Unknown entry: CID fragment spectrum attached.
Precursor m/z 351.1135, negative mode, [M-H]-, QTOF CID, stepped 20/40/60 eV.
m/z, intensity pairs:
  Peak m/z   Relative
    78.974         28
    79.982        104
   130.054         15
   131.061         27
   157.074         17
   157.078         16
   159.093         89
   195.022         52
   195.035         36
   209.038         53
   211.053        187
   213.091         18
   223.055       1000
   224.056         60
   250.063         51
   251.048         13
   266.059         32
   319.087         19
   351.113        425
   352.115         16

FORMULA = C15H20N4O4S
SMILES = n1c(C(C)OC)noc1CN1CCCc2ccc(S(N)(=O)=O)cc21
NAME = 1-{[3-(1-methoxyethyl)-1,2,4-oxadiazol-5-yl]methyl}-1,2,3,4-tetrahydroquinoline-7-sulfonamide
